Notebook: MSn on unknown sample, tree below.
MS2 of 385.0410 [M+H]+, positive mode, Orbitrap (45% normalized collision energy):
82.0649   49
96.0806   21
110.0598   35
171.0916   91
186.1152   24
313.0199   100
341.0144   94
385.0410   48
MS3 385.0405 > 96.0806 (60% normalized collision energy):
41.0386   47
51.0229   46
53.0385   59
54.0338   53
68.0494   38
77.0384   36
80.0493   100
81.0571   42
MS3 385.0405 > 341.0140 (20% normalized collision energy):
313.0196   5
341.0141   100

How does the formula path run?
C15H18IN2O2+ -(C9H8INO2)-> C6H10N+
C15H18IN2O2+ -(C2H4O)-> C13H14IN2O+
FORMULA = C15H17IN2O2
SMILES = C1COCCN1C1=CCCN(c2ccc(I)cc2)C1=O
